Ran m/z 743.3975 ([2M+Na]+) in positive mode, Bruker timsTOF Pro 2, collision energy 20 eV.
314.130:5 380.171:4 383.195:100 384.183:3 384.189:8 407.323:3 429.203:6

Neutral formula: C20H28N2O4
